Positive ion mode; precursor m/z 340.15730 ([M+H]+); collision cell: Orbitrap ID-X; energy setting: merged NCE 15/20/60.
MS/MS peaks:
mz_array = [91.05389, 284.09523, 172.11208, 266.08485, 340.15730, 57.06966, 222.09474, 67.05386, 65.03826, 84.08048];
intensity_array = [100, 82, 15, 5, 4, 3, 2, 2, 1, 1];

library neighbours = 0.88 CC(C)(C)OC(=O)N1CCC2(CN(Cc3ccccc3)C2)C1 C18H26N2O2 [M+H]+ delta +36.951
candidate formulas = C20H22ClN3 (-0.6 ppm), C17H25NO4S (-1.2 ppm), C15H19F2N5O2 (-1.9 ppm); 20 CHNOPSFCl formulas within 5 ppm
formula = C17H25NO4S
fragments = 284.09523 C13H18NO4S+, 266.08485 C13H16NO3S+, 91.05389 C7H7+
diagnostic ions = 91.05389 = benzyl/tropylium; 57.06966 = butyl cation
name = isobutyl 4-(benzylsulfonyl)piperidine-1-carboxylate
smiles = CC(C)COC(=O)N1CCC(S(=O)(=O)Cc2ccccc2)CC1
